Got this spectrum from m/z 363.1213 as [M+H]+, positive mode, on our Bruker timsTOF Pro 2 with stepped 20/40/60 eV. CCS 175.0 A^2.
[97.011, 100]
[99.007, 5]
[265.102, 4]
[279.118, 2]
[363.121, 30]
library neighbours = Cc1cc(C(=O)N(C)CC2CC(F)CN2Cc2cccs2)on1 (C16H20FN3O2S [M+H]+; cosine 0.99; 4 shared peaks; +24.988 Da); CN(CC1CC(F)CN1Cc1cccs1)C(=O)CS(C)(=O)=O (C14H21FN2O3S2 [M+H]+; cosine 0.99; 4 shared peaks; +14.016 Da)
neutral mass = 362.1134
formula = C15H23FN2O3S2
fragments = 265.102 C10H18FN2O3S+, 97.011 C5H5S+
smiles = CCS(=O)(=O)CC(=O)N(C)CC1CC(F)CN1Cc1cccs1
